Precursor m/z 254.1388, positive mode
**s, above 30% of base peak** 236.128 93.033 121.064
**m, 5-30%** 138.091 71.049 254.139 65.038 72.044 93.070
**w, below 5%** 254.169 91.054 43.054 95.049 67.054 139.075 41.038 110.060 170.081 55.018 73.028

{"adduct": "[M+H]+", "formula": "C13H19NO4", "fragments": "236.128 C13H18NO3+, 138.091 C8H12NO+, 121.064 C8H9O+, 93.033 C6H5O+, 71.049 C4H7O+", "smiles": "O=C(NC1C2CCC(C2)C1C(=O)O)C1CCCO1", "instrument": "Orbitrap ID-X", "collision_energy": "stepped or merged NCE 15/20/60"}
